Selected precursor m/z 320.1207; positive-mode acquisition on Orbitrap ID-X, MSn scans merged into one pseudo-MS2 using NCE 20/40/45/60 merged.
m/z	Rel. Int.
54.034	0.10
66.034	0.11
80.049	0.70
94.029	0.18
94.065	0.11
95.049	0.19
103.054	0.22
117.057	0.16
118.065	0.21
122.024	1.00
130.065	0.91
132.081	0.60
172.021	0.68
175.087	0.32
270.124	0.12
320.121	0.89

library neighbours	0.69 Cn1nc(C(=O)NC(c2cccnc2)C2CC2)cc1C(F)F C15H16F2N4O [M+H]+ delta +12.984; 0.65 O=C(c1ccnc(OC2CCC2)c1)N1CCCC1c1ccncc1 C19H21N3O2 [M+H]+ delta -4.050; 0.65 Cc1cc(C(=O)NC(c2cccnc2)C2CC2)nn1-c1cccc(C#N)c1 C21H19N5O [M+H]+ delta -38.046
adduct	[M+H]+
candidate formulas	C16H15F2N3O2 (+0.6 ppm), C11H16ClF2N7 (+3.3 ppm), C8H22FN5O3S2 (-4.3 ppm), C11H15F6N3O (+4.7 ppm); 26 CHNOPSFCl formulas within 5 ppm
formula	C16H15F2N3O2
smiles	O=C(c1ccc(OC(F)F)nc1)N1CCCC1c1ccncc1
